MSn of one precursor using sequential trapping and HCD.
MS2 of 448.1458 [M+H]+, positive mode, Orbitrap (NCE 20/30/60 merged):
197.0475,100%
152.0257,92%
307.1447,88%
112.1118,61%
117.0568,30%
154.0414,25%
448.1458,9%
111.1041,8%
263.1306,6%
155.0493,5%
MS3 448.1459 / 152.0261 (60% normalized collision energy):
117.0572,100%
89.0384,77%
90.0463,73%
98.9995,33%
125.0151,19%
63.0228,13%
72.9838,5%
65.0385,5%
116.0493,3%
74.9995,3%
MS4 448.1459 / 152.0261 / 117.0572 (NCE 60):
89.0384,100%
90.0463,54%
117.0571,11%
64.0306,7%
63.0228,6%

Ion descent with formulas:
C22H27ClN3O3S+, minus C14H20N2O3S gives C8H7ClN+, minus Cl gives C8H7N+
Formula: C22H26ClN3O3S
Class: Benzenoids > Benzene and substituted derivatives > Sulfanilides
Smiles: Cc1cc(Cl)ccc1N(CC(=O)NN=C1CCCCCC1)S(=O)(=O)c1ccccc1
